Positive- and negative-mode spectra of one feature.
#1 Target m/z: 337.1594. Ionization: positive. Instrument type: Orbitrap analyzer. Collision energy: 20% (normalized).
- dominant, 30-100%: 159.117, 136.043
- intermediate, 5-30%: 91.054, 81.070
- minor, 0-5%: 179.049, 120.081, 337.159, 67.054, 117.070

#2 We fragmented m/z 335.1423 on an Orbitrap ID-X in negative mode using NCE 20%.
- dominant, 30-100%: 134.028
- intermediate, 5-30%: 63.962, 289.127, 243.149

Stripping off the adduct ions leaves 336.1521 from 337.1594 as [M+H]+, 336.1496 from 335.1423 as [M-H]-.
What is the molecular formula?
C17H24N2O3S
Exercise: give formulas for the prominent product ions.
from the [M+H]+ precursor, 159.117 C12H15+; 136.043 C4H10NO2S+; 91.054 C7H7+; 81.070 C6H9+
Propose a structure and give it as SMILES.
C1CCCC1C(NC(=O)N1CCS(=O)(=O)CC1)c1ccccc1
